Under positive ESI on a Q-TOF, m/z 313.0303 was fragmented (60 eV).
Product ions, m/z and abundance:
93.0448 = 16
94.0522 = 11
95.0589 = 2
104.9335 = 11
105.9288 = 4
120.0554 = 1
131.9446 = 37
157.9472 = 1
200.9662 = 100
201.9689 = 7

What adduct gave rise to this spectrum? [M+H]+
Elemental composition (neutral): C11H13BrN4O2
Compound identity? 4-bromo-N-(5-ethyl-1,3-oxazol-2-yl)-1,5-dimethyl-1H-pyrazole-3-carboxamide
Which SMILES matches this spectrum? CCc1cnc(NC(=O)c2nn(C)c(C)c2Br)o1
